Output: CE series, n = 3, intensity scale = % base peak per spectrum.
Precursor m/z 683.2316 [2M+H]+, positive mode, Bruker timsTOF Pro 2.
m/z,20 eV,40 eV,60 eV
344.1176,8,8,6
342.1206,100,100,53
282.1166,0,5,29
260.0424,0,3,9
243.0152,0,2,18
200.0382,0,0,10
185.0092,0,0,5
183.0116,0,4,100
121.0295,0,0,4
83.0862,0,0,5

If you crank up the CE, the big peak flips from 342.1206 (C16H24NO3S2+) to 183.0116 (C8H7O3S+).
- Exercise: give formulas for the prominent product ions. 342.1206 C16H24NO3S2+, 282.1166 C14H20NO3S+, 243.0152 C10H11O3S2+, 183.0116 C8H7O3S+
- Which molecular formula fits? C16H23NO3S2
- Resolved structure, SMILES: CCC1(CC)CN(C(=O)c2ccc(S(C)(=O)=O)cc2)CCS1
